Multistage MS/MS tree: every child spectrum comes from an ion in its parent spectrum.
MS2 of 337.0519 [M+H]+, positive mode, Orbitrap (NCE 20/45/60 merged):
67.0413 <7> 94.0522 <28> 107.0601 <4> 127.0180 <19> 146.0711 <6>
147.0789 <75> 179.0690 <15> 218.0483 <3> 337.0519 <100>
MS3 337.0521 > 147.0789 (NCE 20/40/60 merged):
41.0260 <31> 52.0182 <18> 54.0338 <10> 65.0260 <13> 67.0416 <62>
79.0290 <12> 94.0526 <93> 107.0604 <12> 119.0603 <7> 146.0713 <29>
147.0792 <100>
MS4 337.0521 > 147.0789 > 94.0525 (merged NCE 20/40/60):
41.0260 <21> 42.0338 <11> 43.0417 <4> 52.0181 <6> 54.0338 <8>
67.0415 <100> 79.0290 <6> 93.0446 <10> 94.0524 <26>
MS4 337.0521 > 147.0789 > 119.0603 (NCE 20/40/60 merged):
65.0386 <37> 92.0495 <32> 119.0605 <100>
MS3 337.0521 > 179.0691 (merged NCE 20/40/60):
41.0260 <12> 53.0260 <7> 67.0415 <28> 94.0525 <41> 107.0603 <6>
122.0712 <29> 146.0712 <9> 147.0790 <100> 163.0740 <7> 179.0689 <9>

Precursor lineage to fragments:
C14H14ClN4O2S+ -(C6H5ClNO2S)-> C8H9N3+ -(C3H3N)-> C5H6N2+
C14H14ClN4O2S+ -(C6H5ClNO2S)-> C8H9N3+ -(CH2N)-> C7H7N2+
- Give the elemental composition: C14H13ClN4O2S
- Molecular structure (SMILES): CCc1nnc2ccc(S(=O)(=O)Nc3ccc(Cl)cc3)cn12
